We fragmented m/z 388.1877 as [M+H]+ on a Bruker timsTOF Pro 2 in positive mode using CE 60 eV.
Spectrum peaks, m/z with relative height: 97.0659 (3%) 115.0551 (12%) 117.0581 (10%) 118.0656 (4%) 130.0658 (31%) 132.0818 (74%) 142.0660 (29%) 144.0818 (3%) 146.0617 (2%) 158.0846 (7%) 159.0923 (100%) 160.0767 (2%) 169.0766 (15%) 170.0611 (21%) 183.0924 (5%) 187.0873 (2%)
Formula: C20H25N3O5. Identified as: 4-{[2-acetamido-3-(1H-indol-3-yl)propanamido]methyl}oxane-4-carboxylic acid. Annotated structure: CC(=O)NC(Cc1c[nH]c2ccccc12)C(=O)NCC1(C(=O)O)CCOCC1.
